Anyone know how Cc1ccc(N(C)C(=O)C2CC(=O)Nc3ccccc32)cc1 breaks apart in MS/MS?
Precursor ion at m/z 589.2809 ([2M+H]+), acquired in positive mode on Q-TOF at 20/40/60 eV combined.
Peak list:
107.0733 : 5 C7H9N+ / 122.0966 : 40 C8H12N+ / 128.0497 : 6 C9H6N+ / 146.0606 : 70 C9H8NO+ / 150.0914 : 3 C9H12NO+ / 295.1449 : 100 C18H19N2O2+
Ion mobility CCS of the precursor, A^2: 242.8
